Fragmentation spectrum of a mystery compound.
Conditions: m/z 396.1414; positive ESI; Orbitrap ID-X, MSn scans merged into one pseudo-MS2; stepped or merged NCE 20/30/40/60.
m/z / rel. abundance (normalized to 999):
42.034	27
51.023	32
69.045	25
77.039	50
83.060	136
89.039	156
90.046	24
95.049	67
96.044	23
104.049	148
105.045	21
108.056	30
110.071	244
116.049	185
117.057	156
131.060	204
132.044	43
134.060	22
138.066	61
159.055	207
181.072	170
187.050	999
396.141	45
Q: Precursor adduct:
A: [M+H]+
Q: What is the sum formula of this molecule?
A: C18H17N7O4
Q: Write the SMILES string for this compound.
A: Cn1ccnc1C1(CNC(=O)c2ccc(-n3cc[nH]c3=O)cc2)NC(=O)NC1=O
